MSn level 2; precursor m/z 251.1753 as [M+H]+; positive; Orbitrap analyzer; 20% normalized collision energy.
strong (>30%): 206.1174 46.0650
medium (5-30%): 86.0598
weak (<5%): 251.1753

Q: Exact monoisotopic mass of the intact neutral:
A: 250.1681
Q: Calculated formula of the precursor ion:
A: C14H23N2O2+
Q: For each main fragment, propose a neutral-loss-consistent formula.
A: 206.1174 C12H16NO2+, 86.0598 C4H8NO+, 46.0650 C2H8N+
Q: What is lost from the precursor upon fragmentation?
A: C2H7N (dimethylamine or ethylamine) to 206.1174
Q: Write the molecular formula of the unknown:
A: C14H22N2O2
Q: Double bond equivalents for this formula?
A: 5
Q: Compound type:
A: Phenoxy compounds
Q: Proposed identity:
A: rivastigmine
Q: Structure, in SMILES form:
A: c1c(OC(=O)N(C)CC)cccc1C(C)N(C)C
